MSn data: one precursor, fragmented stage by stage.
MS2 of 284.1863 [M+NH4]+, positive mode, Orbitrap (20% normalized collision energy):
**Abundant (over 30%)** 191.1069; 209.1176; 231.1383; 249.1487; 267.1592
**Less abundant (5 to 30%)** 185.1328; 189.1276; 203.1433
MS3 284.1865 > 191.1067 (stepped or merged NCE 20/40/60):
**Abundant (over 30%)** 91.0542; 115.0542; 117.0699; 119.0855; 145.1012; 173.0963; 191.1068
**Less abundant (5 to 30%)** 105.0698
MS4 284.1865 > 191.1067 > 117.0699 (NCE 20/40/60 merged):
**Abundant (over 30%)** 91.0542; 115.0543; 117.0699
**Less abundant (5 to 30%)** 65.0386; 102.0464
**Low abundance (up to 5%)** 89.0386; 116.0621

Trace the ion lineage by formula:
C15H26NO4+ -(C3H11NO2)-> C12H15O2+ -(C3H6O2)-> C9H9+
formula	C15H22O4
np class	Terpenoids / Sesquiterpenoids / Iphionane sesquiterpenoids
smiles	C=C(C(=O)O)C1CCC2(C)CCC(O)C2(C(C)=O)C1
name	Cyperanic acid
reported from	Dittrichia viscosa
